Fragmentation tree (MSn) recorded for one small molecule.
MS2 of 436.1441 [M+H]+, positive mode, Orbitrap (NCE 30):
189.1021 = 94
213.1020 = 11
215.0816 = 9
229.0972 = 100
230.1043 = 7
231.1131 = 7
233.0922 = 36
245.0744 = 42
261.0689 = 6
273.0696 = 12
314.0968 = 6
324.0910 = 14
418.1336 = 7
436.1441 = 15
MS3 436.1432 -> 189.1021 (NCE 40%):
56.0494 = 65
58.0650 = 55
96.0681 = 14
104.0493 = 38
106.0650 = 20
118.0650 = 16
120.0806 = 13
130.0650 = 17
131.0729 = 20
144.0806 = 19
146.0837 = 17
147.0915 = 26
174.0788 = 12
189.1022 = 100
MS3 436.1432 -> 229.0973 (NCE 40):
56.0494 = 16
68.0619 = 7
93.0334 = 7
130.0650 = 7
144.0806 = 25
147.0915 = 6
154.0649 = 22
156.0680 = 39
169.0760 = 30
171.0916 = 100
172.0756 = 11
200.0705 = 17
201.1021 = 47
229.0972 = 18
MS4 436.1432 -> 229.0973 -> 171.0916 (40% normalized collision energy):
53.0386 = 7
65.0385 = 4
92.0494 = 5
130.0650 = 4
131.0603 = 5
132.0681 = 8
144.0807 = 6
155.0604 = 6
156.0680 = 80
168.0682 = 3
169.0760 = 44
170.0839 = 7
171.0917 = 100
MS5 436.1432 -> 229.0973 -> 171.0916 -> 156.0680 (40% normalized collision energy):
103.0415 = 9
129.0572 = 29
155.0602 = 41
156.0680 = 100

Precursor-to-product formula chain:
C22H22N5O3S+ -(C11H9N3O2S)-> C11H13N2O+
C22H22N5O3S+ -(C9H9N3OS)-> C13H13N2O2+ -(C2H2O2)-> C11H11N2+ -(CH3)-> C10H8N2+
Question: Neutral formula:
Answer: C22H21N5O3S
Question: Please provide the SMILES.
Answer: Cc1c(C(=O)CSc2n[nH]c(COc3ccccc3)n2)c(=O)n(-c2ccccc2)n1C
